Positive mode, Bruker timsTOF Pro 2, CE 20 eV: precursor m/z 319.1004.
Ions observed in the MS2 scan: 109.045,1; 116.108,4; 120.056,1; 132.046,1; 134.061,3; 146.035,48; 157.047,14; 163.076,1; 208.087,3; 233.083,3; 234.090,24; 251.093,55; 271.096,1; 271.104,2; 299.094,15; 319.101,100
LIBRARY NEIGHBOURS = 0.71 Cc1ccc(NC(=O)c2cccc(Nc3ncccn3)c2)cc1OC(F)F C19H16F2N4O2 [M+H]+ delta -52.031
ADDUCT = [M+H]+
NEUTRAL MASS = 318.0928
CANDIDATE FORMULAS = C15H12F2N4O2 (+0.9 ppm), C12H25Cl2O3P (+4.0 ppm), C7H17ClF2N8S (-7.0 ppm); 69 CHNOPSFCl formulas within 10 ppm
FORMULA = C15H12F2N4O2
FRAGMENTS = 299.094 C15H12FN4O2+; 251.093 C14H11N4O+; 157.047 C8H7F2O+
GROUPS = amide, benzene ring, pyrazole
SMILES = O=C(NCc1cccc(OC(F)F)c1)c1cnn2ncccc12
NAME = N-{[3-(difluoromethoxy)phenyl]methyl}pyrazolo[1,5-b]pyridazine-3-carboxamide
